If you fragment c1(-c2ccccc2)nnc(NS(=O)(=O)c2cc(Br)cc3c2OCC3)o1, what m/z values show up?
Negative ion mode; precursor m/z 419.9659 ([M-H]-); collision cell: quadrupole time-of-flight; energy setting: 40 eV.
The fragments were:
300.930:100.0
260.922:41.3
196.961:94.5
159.043:8.2
78.919:45.3
Ion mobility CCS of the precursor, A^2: 186.2
